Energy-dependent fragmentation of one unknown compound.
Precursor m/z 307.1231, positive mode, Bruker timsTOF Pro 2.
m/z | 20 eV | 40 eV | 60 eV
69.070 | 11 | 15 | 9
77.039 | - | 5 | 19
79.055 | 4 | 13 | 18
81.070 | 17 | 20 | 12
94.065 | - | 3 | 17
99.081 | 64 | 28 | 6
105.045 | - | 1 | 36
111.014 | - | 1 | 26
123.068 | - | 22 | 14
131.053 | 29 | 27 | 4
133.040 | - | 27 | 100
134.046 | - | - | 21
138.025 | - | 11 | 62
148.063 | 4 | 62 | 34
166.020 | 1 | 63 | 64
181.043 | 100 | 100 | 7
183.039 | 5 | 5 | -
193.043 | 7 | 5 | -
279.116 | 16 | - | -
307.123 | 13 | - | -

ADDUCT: [M+H]+
FRAGMENTS: 131.053 C6H11OS+, 99.081 C6H11O+, 81.070 C6H9+, 79.055 C6H7+, 77.039 C6H5+, 69.070 C5H9+
FORMULA: C14H18N4O2S
SMILES: COc1ccc(-n2nnnc2SCC2CCOCC2)cc1
